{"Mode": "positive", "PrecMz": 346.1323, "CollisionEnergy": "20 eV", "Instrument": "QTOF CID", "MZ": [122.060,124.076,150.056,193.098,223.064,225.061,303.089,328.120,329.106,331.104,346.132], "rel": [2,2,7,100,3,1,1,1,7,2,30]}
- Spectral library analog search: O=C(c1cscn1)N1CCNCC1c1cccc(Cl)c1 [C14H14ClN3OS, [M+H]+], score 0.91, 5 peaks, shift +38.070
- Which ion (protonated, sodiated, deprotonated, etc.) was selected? [M+H]+
- Mass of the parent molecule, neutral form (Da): 345.1244
- Possible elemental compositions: C18H20ClN3O2 (+1.8 ppm), C17H20N3O3P (+2.3 ppm), C11H17ClFN9O (+6.3 ppm), C13H22F3NO4S (+8.3 ppm); 66 CHNOPSFCl formulas within 10 ppm
- Empirical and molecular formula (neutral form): C18H20ClN3O2
- What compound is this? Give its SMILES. Cc1nc(C2CC2)oc1C(=O)N1CCNCC1c1cccc(Cl)c1
